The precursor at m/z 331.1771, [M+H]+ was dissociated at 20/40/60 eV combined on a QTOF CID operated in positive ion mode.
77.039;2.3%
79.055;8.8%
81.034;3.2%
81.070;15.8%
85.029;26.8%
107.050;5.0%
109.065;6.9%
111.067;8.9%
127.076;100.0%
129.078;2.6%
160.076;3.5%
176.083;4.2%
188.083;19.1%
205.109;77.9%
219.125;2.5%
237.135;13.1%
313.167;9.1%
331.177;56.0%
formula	C17H22N4O3
precursor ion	C17H23N4O3+
fragments	205.109 C10H13N4O+; 188.083 C10H10N3O+; 127.076 C7H11O2+; 85.029 C4H5O2+; 81.070 C6H9+
name	3-(oxolan-2-yl)-N-{[3-(phenoxymethyl)-1H-1,2,4-triazol-5-yl]methyl}propanamide
smiles	[nH]1nc(COc2ccccc2)nc1CNC(=O)CCC1CCCO1
